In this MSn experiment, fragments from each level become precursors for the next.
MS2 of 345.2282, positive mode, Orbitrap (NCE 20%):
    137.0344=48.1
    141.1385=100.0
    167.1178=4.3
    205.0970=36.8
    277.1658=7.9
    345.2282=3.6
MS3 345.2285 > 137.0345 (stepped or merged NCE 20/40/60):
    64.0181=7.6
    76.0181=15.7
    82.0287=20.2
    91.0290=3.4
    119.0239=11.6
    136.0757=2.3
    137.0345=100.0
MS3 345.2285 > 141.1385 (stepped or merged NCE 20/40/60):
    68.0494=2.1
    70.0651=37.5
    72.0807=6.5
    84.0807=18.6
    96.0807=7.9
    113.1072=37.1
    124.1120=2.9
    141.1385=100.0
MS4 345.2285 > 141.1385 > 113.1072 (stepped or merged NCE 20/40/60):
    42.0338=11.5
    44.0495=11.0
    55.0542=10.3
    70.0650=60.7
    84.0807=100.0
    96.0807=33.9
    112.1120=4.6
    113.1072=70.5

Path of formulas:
C19H29N4O2+ -(C13H24N2)-> C6H5N2O2+
C19H29N4O2+ -(C11H12N2O2)-> C8H17N2+ -(C2H4)-> C6H13N2+
What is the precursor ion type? [M+H]+. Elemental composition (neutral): C19H28N4O2. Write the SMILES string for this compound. O=C(Nc1ccc(OC2CCCC2)nc1)N1CCC(N2CCCC2)C1.
